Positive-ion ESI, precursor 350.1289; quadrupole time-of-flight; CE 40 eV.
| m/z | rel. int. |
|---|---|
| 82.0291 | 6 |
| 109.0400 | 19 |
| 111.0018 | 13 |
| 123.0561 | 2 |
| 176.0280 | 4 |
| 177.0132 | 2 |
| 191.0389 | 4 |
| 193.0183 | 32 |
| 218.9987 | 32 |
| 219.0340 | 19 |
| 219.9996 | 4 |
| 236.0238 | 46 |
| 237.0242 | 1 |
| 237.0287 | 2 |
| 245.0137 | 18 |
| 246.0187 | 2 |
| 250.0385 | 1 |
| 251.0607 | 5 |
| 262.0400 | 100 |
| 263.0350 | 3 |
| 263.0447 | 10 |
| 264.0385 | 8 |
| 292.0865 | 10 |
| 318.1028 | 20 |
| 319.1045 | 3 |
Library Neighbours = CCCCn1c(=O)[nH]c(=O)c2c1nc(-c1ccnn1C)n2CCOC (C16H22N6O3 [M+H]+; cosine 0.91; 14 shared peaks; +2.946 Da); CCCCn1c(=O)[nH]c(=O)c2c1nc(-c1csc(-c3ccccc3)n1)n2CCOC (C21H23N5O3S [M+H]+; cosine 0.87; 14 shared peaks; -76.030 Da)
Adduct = [M+H]+
Candidate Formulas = C8H25ClN7O2PS (-0.1 ppm), C15H19N5O3S (+2.2 ppm), C10H19F4N5O2S (+5.9 ppm), C14H23NO7S (+6.0 ppm), C10H17F2N9OS (-8.2 ppm); 79 CHNOPSFCl formulas within 10 ppm
Formula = C15H19N5O3S
Fragments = 262.0400 C10H8N5O2S+; 236.0238 C8H6N5O2S+; 218.9987 C8H3N4O2S+
Name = 3-butyl-7-(2-methoxyethyl)-8-(1,3-thiazol-4-yl)-2,3,6,7-tetrahydro-1H-purine-2,6-dione
Smiles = CCCCn1c(=O)[nH]c(=O)c2c1nc(-c1cscn1)n2CCOC
